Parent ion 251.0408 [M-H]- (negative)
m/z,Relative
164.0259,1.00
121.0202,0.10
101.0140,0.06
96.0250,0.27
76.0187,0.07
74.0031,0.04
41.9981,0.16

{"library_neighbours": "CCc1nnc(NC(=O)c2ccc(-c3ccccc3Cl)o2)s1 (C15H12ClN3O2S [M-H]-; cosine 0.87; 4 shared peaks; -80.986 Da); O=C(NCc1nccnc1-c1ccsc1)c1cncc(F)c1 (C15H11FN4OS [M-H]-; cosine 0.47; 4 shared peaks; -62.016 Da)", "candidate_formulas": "C10H9FN4OS (-0.1 ppm), C6H12ClF3N2O3 (-3.1 ppm), C7H7F3N4O3 (+4.2 ppm), C13H8N4S (+4.4 ppm); 14 CHNOPSFCl formulas within 5 ppm", "formula": "C10H9FN4OS", "smiles": "CCc1nnc(NC(=O)c2ccc(F)nc2)s1", "instrument": "Orbitrap ID-X", "collision_energy": "60% (normalized)"}
